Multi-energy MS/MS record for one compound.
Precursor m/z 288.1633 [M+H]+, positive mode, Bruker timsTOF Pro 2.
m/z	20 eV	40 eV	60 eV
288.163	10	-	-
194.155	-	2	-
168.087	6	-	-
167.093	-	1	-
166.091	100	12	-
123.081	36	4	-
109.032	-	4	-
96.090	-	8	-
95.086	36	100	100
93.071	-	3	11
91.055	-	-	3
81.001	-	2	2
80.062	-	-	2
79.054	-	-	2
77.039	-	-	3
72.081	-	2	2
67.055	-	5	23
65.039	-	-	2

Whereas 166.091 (C6H16NO2S+) is the most intense fragment under gentle conditions, 95.086 (C7H11+) prevails under harsh ones.
- Product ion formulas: 166.091 C6H16NO2S+; 123.081 C8H11O+; 95.086 C7H11+; 93.071 C7H9+; 67.055 C5H7+
- Predicted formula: C14H25NO3S
- Give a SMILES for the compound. CCS(=O)(=O)CC(C)N(C)C(=O)C1CC2CCC1C2
- Name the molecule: N-[1-(ethanesulfonyl)propan-2-yl]-N-methylbicyclo[2.2.1]heptane-2-carboxamide
